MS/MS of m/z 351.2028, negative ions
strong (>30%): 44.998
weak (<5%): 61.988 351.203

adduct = [M+HCOO]-
candidate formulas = C9H23FN10O (+1.8 ppm), C16H26N4O2 (-3.2 ppm), C14H25F3N4 (+4.8 ppm); 6 CHNOPSFCl formulas within 5 ppm
formula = C16H26N4O2
smiles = C1(O)(Cn2ccnn2)CCCN(C(=O)C2CCCC(C)C2)C1
instrument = Orbitrap ID-X
collision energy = NCE 20%
